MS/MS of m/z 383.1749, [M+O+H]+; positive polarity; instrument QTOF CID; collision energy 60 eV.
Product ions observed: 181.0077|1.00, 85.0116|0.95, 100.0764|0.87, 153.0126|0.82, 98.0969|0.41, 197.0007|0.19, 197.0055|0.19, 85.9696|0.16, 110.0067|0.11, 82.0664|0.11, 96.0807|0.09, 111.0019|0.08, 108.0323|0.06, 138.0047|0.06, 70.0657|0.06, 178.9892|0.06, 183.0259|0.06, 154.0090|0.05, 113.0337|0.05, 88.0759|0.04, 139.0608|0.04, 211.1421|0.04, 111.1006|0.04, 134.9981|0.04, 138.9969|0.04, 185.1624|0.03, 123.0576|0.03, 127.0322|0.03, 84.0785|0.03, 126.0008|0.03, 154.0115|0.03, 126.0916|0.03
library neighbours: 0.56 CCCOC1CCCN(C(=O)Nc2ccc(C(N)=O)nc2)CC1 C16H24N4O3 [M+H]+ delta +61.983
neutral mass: 366.1726
formula: C17H26N4O3S
precursor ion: C17H27N4O4S+
diagnostic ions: 100.0764 = methylene-morpholinium
smiles: O=C(Nc1nc2c(s1)COCC2)N1CCCC(CN2CCOCC2)C1
